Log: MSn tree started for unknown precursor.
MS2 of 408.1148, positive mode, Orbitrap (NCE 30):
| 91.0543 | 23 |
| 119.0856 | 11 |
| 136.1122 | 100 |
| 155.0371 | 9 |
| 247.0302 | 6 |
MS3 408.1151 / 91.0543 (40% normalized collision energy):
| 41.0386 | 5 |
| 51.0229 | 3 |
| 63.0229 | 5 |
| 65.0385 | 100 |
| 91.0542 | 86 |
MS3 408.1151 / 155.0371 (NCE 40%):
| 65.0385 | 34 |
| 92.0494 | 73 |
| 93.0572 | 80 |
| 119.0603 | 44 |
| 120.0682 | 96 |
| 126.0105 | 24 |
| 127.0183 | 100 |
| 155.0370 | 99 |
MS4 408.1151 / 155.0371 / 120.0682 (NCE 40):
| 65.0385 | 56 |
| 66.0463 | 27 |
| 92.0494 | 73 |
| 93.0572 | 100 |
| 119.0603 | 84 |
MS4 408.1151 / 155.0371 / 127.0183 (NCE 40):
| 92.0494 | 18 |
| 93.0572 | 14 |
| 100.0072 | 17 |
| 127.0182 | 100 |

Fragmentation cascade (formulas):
C19H23ClN3O3S+, minus C12H16ClN3O3S gives C7H7+
C19H23ClN3O3S+, minus C12H15NO3S gives C7H8ClN2+, minus Cl gives C7H8N2+
C19H23ClN3O3S+, minus C12H15NO3S gives C7H8ClN2+, minus CH2N gives C6H6ClN+
- Precursor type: [M+H]+
- What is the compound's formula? C19H22ClN3O3S
- SMILES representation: O=C(NCCCc1ccccc1)Nc1ccc(Cl)c(N2CCCS2(=O)=O)c1
